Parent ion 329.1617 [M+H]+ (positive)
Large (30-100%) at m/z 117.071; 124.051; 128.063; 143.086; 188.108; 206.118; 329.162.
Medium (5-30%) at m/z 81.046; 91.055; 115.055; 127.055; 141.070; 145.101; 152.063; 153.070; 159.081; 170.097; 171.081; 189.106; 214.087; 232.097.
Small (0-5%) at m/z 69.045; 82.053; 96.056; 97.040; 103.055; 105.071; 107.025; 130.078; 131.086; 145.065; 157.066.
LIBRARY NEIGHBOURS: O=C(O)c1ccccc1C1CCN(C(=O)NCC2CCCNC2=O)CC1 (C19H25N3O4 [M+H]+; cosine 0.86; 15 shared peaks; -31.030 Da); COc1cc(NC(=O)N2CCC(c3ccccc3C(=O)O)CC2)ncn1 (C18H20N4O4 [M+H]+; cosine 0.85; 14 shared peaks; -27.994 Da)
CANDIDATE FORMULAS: C14H29FO3S2 (+0.6 ppm), C17H20N4O3 (+2.7 ppm), C12H26FN2O5P (-5.8 ppm); 43 CHNOPSFCl formulas within 10 ppm
FORMULA: C17H20N4O3
SMILES: Cn1cc(NC(=O)N2CCC(c3ccccc3C(=O)O)CC2)cn1
INSTRUMENT: Bruker timsTOF Pro 2
COLLISION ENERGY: 20/40/60 eV combined
CCS: 183.1
